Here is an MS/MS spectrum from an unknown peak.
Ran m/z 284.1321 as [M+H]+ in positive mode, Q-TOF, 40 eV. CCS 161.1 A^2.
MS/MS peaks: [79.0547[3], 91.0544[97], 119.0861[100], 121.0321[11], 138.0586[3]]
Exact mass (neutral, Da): 283.1242. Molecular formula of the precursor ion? C14H22NO3S+. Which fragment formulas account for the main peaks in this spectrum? 121.0321 C4H9O2S+, 119.0861 C9H11+. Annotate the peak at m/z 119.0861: C9H11+. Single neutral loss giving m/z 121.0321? C10H13NO. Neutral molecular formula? C14H21NO3S. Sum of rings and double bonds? 5. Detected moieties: amide, benzene ring. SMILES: CC(C)(C(=O)NCCCS(C)(=O)=O)c1ccccc1. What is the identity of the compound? N-(3-methanesulfonylpropyl)-2-methyl-2-phenylpropanamide.
